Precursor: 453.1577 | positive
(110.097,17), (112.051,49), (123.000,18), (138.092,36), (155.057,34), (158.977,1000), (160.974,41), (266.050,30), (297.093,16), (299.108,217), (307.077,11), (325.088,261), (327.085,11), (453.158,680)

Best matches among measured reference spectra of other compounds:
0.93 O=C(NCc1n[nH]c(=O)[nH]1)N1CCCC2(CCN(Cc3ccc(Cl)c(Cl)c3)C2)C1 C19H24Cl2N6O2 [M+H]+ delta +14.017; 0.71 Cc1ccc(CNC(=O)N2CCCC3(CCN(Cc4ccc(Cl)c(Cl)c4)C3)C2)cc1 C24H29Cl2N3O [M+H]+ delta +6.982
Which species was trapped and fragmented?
[M+H]+
Computed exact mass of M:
452.1494
Which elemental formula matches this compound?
C20H26Cl2N6O2
Deduce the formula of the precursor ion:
C20H27Cl2N6O2+
Neutral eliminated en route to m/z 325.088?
C4H8N4O
Any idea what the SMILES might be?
Cn1c(CNC(=O)N2CCCC3(CCN(Cc4ccc(Cl)c(Cl)c4)C3)C2)n[nH]c1=O
Instrument:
Bruker timsTOF Pro 2
Collision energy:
20/40/60 eV combined
Collision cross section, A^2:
198.5
